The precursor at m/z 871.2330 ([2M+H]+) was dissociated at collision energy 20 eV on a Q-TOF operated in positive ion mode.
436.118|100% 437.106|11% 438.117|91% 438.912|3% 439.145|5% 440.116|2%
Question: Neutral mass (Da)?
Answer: 435.1116
Question: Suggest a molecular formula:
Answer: C21H23Cl2N3O3
